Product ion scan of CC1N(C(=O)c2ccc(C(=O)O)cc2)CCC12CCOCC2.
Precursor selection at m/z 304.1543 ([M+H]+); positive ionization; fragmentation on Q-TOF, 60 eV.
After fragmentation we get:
m/z | 相対強度 | 帰属
---: | ---: | ---:
75.024 | 3 | C6H3+
77.039 | 12 | C6H5+
79.055 | 5 | C6H7+
91.055 | 7 | C7H7+
93.034 | 12 | C6H5O+
93.070 | 4 | C7H9+
95.086 | 2 | C7H11+
103.018 | 5 | C7H3O+
105.034 | 4 | C7H5O+
121.029 | 72 | C7H5O2+
139.040 | 4 | 
149.026 | 100 | C11H3N+
